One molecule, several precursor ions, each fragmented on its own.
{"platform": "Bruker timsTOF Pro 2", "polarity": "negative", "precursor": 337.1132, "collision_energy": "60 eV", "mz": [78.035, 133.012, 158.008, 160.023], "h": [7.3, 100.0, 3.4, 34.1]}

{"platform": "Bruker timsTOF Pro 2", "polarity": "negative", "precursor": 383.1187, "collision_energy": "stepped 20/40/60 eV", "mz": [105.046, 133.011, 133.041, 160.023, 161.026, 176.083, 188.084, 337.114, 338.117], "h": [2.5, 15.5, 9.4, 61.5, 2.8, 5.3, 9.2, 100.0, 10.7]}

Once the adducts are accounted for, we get 338.1205 from 337.1132 as [M-H]-; 338.1205 from 383.1187 as [M+HCOO]-.
Proposed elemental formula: C18H18N4OS. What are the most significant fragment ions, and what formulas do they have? from the [M-H]- precursor, 160.023 C9H6NS-; 158.008 C9H4NS-; 78.035 C5H4N-. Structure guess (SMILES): CC(NC(=O)NCc1ccncc1)c1nc(-c2ccccc2)cs1.
